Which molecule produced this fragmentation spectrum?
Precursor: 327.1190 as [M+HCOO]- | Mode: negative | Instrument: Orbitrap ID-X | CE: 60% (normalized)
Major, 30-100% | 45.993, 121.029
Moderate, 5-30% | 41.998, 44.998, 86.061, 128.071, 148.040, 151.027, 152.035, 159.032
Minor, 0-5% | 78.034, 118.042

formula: C13H18N2O5
smiles: CC(C)C(=O)NC(CO)C(O)c1ccc([N+](=O)[O-])cc1
name: Corynecin III
